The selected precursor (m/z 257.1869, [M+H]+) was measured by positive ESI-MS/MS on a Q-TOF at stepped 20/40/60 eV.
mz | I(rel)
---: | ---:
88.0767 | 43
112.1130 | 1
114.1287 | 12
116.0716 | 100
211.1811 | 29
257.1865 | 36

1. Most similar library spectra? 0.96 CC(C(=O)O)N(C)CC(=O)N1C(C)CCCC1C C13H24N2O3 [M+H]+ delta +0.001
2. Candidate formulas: C13H24N2O3 (+3.6 ppm), C11H21FN6 (-6.0 ppm), C13H24F4 (-7.0 ppm)
3. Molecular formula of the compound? C13H24N2O3
4. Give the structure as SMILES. CCC1CCCCN1C(=O)CN(C)C(C)C(=O)O
